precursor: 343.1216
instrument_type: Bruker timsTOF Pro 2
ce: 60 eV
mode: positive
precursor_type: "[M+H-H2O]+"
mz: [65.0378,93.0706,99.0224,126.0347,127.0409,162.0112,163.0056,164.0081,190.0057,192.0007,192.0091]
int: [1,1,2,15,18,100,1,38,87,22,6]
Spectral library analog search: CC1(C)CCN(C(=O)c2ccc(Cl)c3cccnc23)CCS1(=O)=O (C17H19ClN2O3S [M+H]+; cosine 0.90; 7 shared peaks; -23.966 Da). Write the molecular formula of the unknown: C19H21ClN2O3. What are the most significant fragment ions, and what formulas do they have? 190.0057 C10H5ClNO+; 162.0112 C9H5ClN+; 127.0409 C9H5N+; 126.0347 C9H4N+. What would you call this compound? 3-[1-(5-chloroquinoline-8-carbonyl)pyrrolidin-2-yl]oxan-4-ol. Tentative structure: C1CCC(C2COCCC2O)N1C(=O)c1ccc(Cl)c2cccnc12.
